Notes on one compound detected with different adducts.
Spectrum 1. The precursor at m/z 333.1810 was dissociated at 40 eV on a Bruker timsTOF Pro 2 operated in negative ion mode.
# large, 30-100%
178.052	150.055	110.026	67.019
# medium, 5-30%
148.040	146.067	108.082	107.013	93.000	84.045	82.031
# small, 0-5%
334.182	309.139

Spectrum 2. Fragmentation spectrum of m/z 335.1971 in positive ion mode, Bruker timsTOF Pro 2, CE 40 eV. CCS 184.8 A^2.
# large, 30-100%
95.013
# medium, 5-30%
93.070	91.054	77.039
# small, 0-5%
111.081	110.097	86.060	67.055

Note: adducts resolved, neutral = 334.1883 from 333.1810 as [M-H]-, 334.1898 from 335.1971 as [M+H]+.
Q: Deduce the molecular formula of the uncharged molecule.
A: C18H26N2O4
Q: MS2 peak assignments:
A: from the [M-H]- precursor, 178.052 C9H8NO3-, 150.055 C8H8NO2-, 110.026 C5H4NO2-, 84.045 C4H6NO-, 67.019 C4H3O-
Q: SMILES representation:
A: C12(CCC1)C(NC(=O)CCCNC(=O)c1ccco1)CC2OCC
